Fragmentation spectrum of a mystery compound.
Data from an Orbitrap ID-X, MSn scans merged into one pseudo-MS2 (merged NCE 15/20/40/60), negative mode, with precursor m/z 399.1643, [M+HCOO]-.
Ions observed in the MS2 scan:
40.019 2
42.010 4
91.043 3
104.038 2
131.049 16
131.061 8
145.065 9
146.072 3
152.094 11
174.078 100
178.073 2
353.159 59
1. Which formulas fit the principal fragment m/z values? 353.159 C15H17N10O-; 174.078 C8H8N5-; 152.094 C6H10N5-; 131.061 C8H7N2-
2. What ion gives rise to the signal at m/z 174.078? C8H8N5-
3. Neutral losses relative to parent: CH2O2 (formic acid from the adduct) to 353.159
4. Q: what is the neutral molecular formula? C15H18N10O
5. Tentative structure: Cc1nnnn1-c1cccc(NC(=O)NC2CCc3nnnn3CC2)c1
